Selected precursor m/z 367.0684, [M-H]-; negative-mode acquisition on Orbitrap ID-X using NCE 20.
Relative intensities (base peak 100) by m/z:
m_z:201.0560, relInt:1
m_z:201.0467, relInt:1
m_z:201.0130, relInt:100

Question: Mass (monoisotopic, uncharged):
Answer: 368.0755
Question: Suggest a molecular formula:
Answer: C15H14F2N4O3S
Question: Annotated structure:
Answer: CN1c2ccc(F)cc2N(CCNC(=O)c2ccncc2F)S1(=O)=O
